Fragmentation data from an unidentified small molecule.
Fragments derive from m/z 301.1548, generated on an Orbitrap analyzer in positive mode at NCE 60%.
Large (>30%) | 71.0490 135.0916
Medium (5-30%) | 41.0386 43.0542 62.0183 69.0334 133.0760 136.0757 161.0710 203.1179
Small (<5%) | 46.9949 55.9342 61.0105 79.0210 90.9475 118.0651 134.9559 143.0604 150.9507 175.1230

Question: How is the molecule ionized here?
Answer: [M+H]+
Question: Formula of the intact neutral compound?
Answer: C17H20N2O3
Question: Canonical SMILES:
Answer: c1(NC(=O)C2CC2)ccc2c(c1)N(C(=O)C1CCCO1)CC2
